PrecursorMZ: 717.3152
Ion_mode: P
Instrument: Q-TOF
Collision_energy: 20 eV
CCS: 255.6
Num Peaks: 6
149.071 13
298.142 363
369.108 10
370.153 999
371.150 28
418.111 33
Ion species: [2M+Na]+
Anyone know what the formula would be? C21H21N3O2
Inferred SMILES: Cc1ccccc1C(=O)N1CCC(C(=O)Nc2cccc(C#N)c2)CC1
